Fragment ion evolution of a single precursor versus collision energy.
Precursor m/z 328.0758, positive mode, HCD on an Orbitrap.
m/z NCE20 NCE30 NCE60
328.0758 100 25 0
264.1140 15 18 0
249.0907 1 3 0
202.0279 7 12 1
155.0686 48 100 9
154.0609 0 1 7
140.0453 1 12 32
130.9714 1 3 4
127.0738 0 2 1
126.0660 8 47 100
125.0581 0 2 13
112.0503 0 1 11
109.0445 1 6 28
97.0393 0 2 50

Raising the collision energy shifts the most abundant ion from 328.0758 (C13H15FN3O4S+) to 126.0660 (C5H8N3O+).
Adduct: [M+H]+
Fragments: 202.0279 C6H8N3O3S+; 155.0686 C6H9N3O2+; 140.0453 C5H6N3O2+; 126.0660 C5H8N3O+; 125.0581 C5H7N3O+; 112.0503 C4H6N3O+; 109.0445 C7H6F+; 97.0393 C4H5N2O+
Formula: C13H14FN3O4S
Smiles: c1(CS(=O)(=O)Nc2cnc(OC)nc2OC)ccccc1F
